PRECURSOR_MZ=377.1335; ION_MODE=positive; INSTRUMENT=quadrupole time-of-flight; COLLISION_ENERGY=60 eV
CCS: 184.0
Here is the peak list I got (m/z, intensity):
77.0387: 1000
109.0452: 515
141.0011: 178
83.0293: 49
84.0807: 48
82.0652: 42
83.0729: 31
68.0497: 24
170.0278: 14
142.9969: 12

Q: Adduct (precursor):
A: [M+H]+
Q: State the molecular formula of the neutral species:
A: C19H21FN2O3S
Q: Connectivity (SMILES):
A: O=C(NCc1ccccc1F)C1CCCN(S(=O)(=O)c2ccccc2)C1
